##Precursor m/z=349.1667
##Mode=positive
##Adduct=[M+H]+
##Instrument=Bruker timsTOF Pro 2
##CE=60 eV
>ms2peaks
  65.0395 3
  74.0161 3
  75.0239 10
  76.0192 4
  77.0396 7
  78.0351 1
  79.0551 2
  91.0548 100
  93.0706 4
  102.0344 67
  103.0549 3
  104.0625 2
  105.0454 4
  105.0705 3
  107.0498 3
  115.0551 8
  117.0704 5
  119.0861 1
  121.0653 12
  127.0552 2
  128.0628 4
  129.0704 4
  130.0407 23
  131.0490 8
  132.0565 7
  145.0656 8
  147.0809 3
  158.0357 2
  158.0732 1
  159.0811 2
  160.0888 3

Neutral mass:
348.1586
Which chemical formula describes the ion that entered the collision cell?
C20H21N4O2+
Key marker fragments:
91.0548 = benzyl/tropylium, 77.0396 = phenyl
Which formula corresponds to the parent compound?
C20H20N4O2
Enter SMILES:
COc1ccccc1C1CCCCN1C(=O)c1nnc2ccccc2n1
Give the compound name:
3-[2-(2-methoxyphenyl)piperidine-1-carbonyl]-1,2,4-benzotriazine
